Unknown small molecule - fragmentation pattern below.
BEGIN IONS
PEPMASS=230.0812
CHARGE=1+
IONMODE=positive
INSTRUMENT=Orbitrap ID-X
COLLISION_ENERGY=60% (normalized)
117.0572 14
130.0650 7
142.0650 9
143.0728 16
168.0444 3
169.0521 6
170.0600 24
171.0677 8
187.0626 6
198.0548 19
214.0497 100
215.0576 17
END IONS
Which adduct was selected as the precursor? [M+H]+
Formula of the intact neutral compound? C13H11NO3
Identify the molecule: 4-methoxy-3-(pyridin-2-yl)benzoic acid
Structure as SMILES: O=C(O)c1ccc(OC)c(-c2ccccn2)c1
